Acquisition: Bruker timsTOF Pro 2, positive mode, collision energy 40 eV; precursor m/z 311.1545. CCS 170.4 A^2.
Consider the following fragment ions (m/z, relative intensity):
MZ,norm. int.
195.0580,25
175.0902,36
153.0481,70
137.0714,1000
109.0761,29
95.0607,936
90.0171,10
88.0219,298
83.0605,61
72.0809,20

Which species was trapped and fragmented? [M+H]+
Formula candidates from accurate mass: C15H28Cl2O2 (+1.9 ppm), C12H27N2O3PS (-2.5 ppm), C14H22N4O2S (+2.8 ppm); 28 CHNOPSFCl formulas within 10 ppm
What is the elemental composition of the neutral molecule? C14H22N4O2S
Identify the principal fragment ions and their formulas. 137.0714 C7H9N2O+; 95.0607 C5H7N2+; 88.0219 C3H6NS+
Annotation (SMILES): CCN(C)C(=O)C1CSCN1C(=O)CCc1cnn(C)c1
What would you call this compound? N-ethyl-N-methyl-3-[3-(1-methyl-1H-pyrazol-4-yl)propanoyl]-1,3-thiazolidine-4-carboxamide
